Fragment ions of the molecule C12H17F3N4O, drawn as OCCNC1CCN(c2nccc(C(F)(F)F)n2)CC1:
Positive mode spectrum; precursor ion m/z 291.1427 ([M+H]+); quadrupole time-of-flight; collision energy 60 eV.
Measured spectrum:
Masse 147.0172, Int. 100 <C5H2F3N2+> | Masse 176.0437, Int. 60 <C6H5F3N3+> | Masse 129.0265, Int. 40 | Masse 156.0375, Int. 38 | Masse 102.0153, Int. 38 | Masse 202.0593, Int. 36 <C8H7F3N3+> | Masse 182.0525, Int. 22 <C8H6F2N3+> | Masse 188.0436, Int. 9 <C7H5F3N3+> | Masse 174.0281, Int. 9 <C6H3F3N3+> | Masse 97.0200, Int. 9 | Masse 155.0421, Int. 7 | Masse 144.0375, Int. 7 | Masse 79.0295, Int. 6 <C4H3N2+> | Masse 106.0399, Int. 6 <C5H4N3+> | Masse 149.0326, Int. 5 <C5H4F3N2+> | Masse 127.0106, Int. 5 <C5HF2N2+> | Masse 214.0600, Int. 5 <C9H7F3N3+> | Masse 181.0469, Int. 5 | Masse 201.0519, Int. 4 | Masse 114.0157, Int. 4
Collision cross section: 165.8
